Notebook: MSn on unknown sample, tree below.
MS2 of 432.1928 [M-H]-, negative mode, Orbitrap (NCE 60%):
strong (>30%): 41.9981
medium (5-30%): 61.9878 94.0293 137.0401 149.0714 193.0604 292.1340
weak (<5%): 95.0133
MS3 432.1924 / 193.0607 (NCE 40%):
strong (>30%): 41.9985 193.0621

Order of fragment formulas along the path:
C25H26N3O4-, minus C16H17NO gives C9H9N2O3-
Formula: C25H27N3O4
Smiles: CC1Cc2cc(-c3ccc(CNC(=O)C4CCC5(CC4)NC(=O)NC5=O)cc3)ccc2O1
